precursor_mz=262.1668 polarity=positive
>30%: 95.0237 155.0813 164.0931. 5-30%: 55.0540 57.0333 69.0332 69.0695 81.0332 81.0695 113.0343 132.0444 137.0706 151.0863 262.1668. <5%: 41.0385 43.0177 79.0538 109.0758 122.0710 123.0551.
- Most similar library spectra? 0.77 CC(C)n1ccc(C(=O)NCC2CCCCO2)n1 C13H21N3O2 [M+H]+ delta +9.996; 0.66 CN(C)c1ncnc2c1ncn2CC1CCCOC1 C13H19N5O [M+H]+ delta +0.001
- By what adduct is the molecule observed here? [M+H]+
- How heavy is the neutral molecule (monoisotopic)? 261.1590
- Candidate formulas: C13H19N5O (+2.2 ppm), C11H24N3O2P (-4.2 ppm), C12H24ClN3O (-4.8 ppm); 5 CHNOPSFCl formulas within 5 ppm
- Formula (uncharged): C13H19N5O
- Formula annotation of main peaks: 164.0931 C7H10N5+, 137.0706 C7H9N2O+, 122.0710 C6H8N3+, 109.0758 C6H9N2+, 95.0237 C4H3N2O+
- Annotation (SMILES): CCc1nn(C)cc1NC(=O)c1ccn(C(C)C)n1
- Instrument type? Orbitrap ID-X
- CE: NCE 45
